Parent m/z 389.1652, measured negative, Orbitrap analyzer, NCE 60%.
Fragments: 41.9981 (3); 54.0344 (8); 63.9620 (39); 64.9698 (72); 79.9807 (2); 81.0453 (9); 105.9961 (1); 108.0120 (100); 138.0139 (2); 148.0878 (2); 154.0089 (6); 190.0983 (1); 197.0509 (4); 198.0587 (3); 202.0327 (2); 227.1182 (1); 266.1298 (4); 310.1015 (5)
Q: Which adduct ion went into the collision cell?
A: [M-H]-
Q: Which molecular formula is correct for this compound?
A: C19H26N4O3S
Q: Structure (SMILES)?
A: O=C(c1cc(S(=O)(=O)NCC)ccc1C)N1CCCCC1c1ccnn1C
